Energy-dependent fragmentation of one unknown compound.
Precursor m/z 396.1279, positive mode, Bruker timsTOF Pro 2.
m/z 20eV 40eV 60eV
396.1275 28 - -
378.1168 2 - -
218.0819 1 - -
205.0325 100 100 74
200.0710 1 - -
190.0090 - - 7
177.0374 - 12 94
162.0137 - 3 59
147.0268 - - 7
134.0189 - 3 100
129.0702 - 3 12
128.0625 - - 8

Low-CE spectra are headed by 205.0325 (C11H9O2S+); high-CE spectra are headed by 134.0189 (C8H6S+).
Precursor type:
[M+H]+
Top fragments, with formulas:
205.0325 C11H9O2S+; 177.0374 C10H9OS+; 162.0137 C9H6OS+; 134.0189 C8H6S+; 129.0702 C10H9+
Provide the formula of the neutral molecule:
C22H21NO4S
Report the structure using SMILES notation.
COc1ccc2sc(C(=O)N3CC(C(=O)O)C(c4ccccc4)C3)c(C)c2c1
Give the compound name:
(3S,4R)-1-(5-methoxy-3-methyl-1-benzothiophene-2-carbonyl)-4-phenylpyrrolidine-3-carboxylic acid
